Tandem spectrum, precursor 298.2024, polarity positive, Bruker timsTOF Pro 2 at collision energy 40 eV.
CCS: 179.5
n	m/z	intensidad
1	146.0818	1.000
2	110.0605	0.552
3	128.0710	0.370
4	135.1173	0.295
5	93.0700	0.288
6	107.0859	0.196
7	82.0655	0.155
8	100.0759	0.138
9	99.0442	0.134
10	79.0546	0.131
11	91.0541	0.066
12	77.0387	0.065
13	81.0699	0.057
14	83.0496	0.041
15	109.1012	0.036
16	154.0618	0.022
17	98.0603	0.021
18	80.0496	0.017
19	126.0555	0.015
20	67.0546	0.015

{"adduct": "[M+H]+", "formula": "C16H27NO4", "smiles": "O=C(CCCC1CCCCC1)N1CCC(O)(C(=O)O)CC1"}
